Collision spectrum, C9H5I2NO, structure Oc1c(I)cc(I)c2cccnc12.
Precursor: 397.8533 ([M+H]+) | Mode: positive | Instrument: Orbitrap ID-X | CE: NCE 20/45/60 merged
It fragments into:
Peak m/z  rel_int
144.0439  1000
270.9484  261
397.8533  107
116.0489  40
